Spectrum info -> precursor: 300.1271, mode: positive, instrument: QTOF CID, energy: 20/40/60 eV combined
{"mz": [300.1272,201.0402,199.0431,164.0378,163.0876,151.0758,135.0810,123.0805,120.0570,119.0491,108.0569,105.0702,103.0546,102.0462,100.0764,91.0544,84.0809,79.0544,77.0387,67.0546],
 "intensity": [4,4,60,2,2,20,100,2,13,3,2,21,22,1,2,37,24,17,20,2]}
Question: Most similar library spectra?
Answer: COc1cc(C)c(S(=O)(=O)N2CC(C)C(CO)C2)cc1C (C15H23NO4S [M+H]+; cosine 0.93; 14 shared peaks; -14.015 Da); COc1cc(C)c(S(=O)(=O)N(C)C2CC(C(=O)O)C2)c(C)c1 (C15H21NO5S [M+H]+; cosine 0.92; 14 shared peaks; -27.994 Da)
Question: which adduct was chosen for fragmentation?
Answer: [M+H]+
Question: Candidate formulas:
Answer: C14H19ClFN3O (-0.8 ppm), C14H21NO4S (+2.3 ppm), C9H22ClN5O2S (+5.2 ppm), C11H25NO4S2 (-8.9 ppm), C10H14F5N5 (+9.7 ppm); 28 CHNOPSFCl formulas within 10 ppm
Question: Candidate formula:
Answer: C14H21NO4S
Question: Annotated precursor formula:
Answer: C14H22NO4S+
Question: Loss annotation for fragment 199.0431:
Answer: C5H11NO
Question: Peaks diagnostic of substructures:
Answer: 77.0387 = phenyl
Question: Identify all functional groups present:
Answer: methoxy, sulfonamide, benzene ring
Question: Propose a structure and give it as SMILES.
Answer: N(CC1CCCO1)S(=O)(=O)c1cc(C)c(OC)cc1C
